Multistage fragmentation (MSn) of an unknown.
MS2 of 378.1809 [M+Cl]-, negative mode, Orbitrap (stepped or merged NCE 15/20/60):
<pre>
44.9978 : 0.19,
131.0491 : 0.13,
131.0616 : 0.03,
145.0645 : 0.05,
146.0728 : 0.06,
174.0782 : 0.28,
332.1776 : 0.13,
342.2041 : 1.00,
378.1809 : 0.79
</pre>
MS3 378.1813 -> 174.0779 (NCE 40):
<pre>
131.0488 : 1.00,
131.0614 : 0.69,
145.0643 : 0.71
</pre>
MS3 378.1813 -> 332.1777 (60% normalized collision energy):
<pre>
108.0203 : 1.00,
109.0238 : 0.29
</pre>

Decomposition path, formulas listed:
C17H25ClN7O- -(C9H17ClN2O)-> C8H8N5-
FORMULA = C17H25N7O
SMILES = Cc1nnnn1-c1cccc(NC(=O)NCCN2CCC(C)CC2)c1
